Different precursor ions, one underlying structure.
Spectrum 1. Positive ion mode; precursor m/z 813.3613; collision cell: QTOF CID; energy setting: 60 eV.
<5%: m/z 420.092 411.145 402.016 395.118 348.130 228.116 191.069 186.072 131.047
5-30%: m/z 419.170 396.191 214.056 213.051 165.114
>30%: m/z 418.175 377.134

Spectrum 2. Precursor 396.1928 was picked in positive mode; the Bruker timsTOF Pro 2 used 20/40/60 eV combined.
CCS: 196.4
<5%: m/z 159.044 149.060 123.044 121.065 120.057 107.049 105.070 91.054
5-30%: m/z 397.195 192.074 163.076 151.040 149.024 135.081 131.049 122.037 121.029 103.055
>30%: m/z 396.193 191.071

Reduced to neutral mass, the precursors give 395.1860 from 813.3613 as [2M+Na]+, 395.1855 from 396.1928 as [M+H]+.
1. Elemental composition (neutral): C22H25N3O4
2. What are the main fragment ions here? from the [M+H]+ precursor, 191.071 C11H11O3+, 151.040 C8H7O3+, 135.081 C9H11O+, 131.049 C9H7O+, 103.055 C8H7+
3. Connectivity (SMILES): C=CCOc1ccc(C(=O)N2CCC(C(=O)Nc3ccccn3)CC2)cc1OC
